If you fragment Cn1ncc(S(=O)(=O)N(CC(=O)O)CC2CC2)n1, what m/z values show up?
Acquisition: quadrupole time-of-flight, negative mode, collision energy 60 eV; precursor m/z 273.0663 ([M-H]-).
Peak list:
strong (>30%): 63.9624 82.0406
medium (5-30%): 64.9702 66.0100 134.0281
weak (<5%): 128.0678
CCS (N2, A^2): 159.8
